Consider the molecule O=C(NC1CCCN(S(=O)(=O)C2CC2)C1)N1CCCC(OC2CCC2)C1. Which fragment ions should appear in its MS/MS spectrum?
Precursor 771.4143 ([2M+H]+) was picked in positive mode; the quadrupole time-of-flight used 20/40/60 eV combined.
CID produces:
mz = [386.211, 209.094, 156.140];
intensity = [100, 14, 19];
CCS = 263.4
